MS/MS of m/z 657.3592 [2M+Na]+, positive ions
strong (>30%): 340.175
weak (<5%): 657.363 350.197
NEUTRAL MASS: 317.1852
FORMULA: C16H23N5O2
FRAGMENTS: 340.175 C16H23N5NaO2+
INSTRUMENT: Bruker timsTOF Pro 2
COLLISION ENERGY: 20 eV
CCS: 249.2
